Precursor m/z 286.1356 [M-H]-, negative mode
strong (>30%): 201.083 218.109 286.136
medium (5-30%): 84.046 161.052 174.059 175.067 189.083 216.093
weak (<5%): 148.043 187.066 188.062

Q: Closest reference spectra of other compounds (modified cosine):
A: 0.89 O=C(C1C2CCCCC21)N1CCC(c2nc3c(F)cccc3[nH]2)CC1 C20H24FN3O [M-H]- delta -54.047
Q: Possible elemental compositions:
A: C16H18FN3O (-1.8 ppm), C19H17N3 (+2.2 ppm), C10H20F3N3O3 (-9.8 ppm); 17 CHNOPSFCl formulas within 10 ppm
Q: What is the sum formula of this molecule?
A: C16H18FN3O
Q: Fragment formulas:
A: 218.109 C12H13FN3-, 201.083 C12H10FN2-, 84.046 C4H6NO-
Q: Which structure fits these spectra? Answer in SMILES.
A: C1(c2nc3c(F)cccc3[nH]2)CCN(C(=O)C2CC2)CC1
Q: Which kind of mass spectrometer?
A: Bruker timsTOF Pro 2
Q: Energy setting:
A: 40 eV
Q: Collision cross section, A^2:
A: 172.1
